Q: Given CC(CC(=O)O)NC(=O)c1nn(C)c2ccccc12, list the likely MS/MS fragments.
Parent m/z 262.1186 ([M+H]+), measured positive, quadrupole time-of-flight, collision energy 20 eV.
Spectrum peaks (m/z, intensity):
strong (>30%): 159.0560 202.0983
medium (5-30%): 244.1090
weak (<5%): 176.0830 262.1194
Ion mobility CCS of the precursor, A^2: 158.0
